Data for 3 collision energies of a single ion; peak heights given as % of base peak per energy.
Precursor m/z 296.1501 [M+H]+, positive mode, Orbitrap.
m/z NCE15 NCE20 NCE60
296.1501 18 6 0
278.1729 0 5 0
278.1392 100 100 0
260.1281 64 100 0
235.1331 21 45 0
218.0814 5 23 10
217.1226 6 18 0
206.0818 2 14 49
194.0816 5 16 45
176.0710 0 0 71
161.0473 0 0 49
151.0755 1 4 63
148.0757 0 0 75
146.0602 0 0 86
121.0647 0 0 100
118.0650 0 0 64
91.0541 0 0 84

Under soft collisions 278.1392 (C15H20NO4+) leads; under hard collisions 121.0647 (C8H9O+) leads.
Note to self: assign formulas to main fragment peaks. 278.1392 C15H20NO4+, 260.1281 C15H18NO3+, 235.1331 C14H19O3+, 218.0814 C12H12NO3+, 217.1226 C14H17O2+, 206.0818 C11H12NO3+, 194.0816 C10H12NO3+, 176.0710 C10H10NO2+
From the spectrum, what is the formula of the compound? C15H21NO5
Give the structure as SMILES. Cc1c(OCC(O)C(C)(C)O)cc2c(c1OC)CNC2=O
Library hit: Arcopiniol C
